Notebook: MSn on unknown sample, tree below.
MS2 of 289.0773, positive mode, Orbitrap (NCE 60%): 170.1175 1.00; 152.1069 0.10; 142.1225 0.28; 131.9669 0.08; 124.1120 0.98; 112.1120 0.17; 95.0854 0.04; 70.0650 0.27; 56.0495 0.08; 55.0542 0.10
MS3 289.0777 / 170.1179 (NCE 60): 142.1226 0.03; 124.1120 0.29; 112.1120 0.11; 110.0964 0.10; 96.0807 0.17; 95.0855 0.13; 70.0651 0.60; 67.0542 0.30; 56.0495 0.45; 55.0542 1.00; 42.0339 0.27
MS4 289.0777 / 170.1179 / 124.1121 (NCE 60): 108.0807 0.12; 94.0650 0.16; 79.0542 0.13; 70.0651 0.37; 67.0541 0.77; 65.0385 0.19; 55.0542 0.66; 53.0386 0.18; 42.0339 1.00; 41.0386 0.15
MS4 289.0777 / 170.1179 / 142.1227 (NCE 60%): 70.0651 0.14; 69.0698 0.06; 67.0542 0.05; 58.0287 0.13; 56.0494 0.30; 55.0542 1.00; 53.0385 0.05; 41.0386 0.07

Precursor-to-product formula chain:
C12H18ClN2O2S+, minus C3H2ClNS gives C9H16NO2+, minus CH2O2 gives C8H14N+
C12H18ClN2O2S+, minus C3H2ClNS gives C9H16NO2+, minus CO gives C8H16NO+
1. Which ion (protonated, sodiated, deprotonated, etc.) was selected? [M+H]+
2. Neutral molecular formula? C12H17ClN2O2S
3. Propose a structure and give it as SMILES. CCC1(C(=O)O)CCN(Cc2ncc(Cl)s2)CC1
